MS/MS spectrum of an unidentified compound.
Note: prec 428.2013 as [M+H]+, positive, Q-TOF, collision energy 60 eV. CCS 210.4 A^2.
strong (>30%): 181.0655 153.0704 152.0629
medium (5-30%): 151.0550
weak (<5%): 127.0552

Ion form [M+H]+; neutral M computed as 428.2013 - 1.0073 = 427.1940.
Accurate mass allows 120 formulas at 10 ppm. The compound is C23H29N3O3S (+2.5 ppm, 11 rings plus double bonds).
What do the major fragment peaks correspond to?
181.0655 C13H9O+, loss of C10H21N3O2S
153.0704 C12H9+, loss of C11H21N3O3S
152.0629 C12H8+, loss of C11H22N3O3S
151.0550 C12H7+, loss of C11H23N3O3S
Annotation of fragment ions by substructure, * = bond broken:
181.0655 *C(=O)c1ccc(-c2ccccc2)cc1
153.0704 *c1ccc(-c2ccccc2)cc1
152.0629 *c1ccc(-c2ccccc2)cc1
151.0550 *c1ccc(-c2ccccc2)cc1
It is 1-[(4-{[1,1'-biphenyl]-4-carbonyl}piperazin-1-yl)sulfonyl]azepane, C23H29N3O3S; SMILES string c1cccc(-c2ccc(C(=O)N3CCN(S(=O)(=O)N4CCCCCC4)CC3)cc2)c1.
